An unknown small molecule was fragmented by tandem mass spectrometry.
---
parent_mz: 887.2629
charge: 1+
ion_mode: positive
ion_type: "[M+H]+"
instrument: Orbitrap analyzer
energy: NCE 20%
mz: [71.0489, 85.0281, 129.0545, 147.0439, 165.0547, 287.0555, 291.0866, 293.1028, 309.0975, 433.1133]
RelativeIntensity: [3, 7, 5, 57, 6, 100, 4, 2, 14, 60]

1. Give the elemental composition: C42H46O21
2. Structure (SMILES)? O(C(=O)C=Cc1ccc(O)cc1)C1C(COC2OC(C)C(O)C(O)C2O)OC(Oc2c(-c3ccc(O)cc3)oc3cc(OC4OC(C)C(O)C(O)C4O)cc(O)c3c2=O)C(O)C1O
